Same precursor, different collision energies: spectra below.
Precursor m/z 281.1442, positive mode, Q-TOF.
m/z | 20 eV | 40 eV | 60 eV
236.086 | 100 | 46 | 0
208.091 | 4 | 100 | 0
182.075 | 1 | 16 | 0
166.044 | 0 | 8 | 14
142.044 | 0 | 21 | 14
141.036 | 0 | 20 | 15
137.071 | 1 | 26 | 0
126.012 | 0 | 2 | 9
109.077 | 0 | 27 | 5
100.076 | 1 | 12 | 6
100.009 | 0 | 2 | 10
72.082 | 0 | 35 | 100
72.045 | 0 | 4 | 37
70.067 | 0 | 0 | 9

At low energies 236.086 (C11H14N3OS+) dominates the spectrum; 72.082 (C4H10N+) does so at high energies.
adduct	[M+H]+
fragments	236.086 C11H14N3OS+, 208.091 C10H14N3S+, 182.075 C8H12N3S+, 166.044 C7H8N3S+, 142.044 C5H8N3S+, 100.076 C5H10NO+, 72.082 C4H10N+, 72.045 C3H6NO+
formula	C13H20N4OS
smiles	c1(SC(C)C(=O)N(C)C)nnc(C2CC2)n1C1CC1
